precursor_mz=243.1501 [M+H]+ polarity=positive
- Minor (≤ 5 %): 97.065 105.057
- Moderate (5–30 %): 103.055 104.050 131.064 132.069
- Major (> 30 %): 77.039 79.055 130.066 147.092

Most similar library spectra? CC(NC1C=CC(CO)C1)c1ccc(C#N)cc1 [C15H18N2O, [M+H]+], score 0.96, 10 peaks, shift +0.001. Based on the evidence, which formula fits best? C15H18N2O. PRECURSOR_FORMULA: C15H19N2O+. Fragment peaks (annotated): 147.092 C9H11N2+; 132.069 C8H8N2+; 130.066 C9H8N+; 104.050 C7H6N+; 103.055 C8H7+; 97.065 C6H9O+; 79.055 C6H7+; 77.039 C6H5+. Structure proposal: CC(NC1C=CC(CO)C1)c1cccc(C#N)c1. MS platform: Bruker timsTOF Pro 2. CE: 40 eV. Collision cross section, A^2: 162.0.
